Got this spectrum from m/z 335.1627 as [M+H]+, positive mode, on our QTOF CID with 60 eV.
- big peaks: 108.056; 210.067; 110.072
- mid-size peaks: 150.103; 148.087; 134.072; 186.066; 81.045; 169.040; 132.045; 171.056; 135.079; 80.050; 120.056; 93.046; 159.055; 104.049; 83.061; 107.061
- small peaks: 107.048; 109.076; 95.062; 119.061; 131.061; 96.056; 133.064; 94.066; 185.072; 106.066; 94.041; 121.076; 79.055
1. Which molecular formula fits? C18H18N6O
2. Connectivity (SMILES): Cn1ccc(N2CCC(Nc3ncnc4c3oc3ccccc34)C2)n1
